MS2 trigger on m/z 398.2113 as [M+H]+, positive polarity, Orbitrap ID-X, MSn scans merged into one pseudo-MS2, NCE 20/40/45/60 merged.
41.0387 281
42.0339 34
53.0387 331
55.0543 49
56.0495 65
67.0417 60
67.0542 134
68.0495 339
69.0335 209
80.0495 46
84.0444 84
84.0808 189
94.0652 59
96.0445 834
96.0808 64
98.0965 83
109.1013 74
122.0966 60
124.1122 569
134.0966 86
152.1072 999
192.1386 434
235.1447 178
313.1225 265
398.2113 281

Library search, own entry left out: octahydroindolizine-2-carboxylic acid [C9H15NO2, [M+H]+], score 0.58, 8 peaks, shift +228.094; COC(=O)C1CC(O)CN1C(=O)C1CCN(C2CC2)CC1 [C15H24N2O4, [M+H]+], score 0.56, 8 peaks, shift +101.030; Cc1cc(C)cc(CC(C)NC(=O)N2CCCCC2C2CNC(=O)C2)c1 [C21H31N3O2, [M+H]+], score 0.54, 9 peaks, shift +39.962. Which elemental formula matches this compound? C19H31N3O4S. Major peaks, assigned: 152.1072 C9H14NO+; 124.1122 C8H14N+; 96.0445 C5H6NO+. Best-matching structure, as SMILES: CC(C)C1C(=O)N(S(C)(=O)=O)C2CCN(C(=O)C=CCN3CCCCC3)C12.
